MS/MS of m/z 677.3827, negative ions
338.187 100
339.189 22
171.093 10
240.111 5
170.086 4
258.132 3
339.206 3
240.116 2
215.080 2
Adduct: [2M-H]-
Formula: C20H25N3O2
Precursor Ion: C40H49N6O4-
Smiles: Cc1cccc(-c2nc(C(=O)N3CCOCC3CC3CC3)c(C)[nH]2)c1
Instrument: Bruker timsTOF Pro 2
Collision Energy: 60 eV
Ccs: 262.8
